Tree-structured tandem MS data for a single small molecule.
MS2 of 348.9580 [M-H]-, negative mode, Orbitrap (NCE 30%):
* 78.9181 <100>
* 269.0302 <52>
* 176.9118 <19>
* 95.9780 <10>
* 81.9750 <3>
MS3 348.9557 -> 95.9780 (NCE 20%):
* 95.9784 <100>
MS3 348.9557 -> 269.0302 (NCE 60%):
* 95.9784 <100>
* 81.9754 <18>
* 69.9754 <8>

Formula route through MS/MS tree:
C10H8BrF2N4OS- -(C7H8BrF2N2O)-> C3N2S-
C10H8BrF2N4OS- -(BrH)-> C10H7F2N4OS-
Question: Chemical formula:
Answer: C10H9BrF2N4OS
Question: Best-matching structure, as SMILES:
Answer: O=C(Cn1nc(C(F)F)cc1C)Nc1ncc(Br)s1
